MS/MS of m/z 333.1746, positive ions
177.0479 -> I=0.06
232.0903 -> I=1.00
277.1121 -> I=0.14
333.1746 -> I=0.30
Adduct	[M+H]+
Candidate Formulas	C17H24N4OS (+0.7 ppm), C14H25FN4O2S (-2.7 ppm), C16H29ClN2OS (-4.8 ppm); 19 CHNOPSFCl formulas within 5 ppm
Formula	C17H24N4OS
Fragments	277.1121 C13H17N4OS+, 232.0903 C12H14N3S+, 177.0479 C9H9N2S+
Groups	amide, tertiary amine, benzene ring, piperazine
Smiles	CC(C)(C)NC(=O)CN1CCN(c2nsc3ccccc23)CC1
Instrument	Orbitrap ID-X
Collision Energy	30% (normalized)
